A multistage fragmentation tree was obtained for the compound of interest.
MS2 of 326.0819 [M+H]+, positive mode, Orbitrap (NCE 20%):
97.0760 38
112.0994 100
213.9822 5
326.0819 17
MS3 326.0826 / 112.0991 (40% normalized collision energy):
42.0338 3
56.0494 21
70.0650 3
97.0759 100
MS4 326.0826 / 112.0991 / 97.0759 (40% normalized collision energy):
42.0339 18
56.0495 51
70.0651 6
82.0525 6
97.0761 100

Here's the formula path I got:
C15H18Cl2N3O+, minus C9H6Cl2NO gives C6H12N2+, minus CH3 gives C5H9N2+
FORMULA	C15H17Cl2N3O
SMILES	COc1c(C(C#N)N2N=C(C)CC2(C)C)ccc(Cl)c1Cl
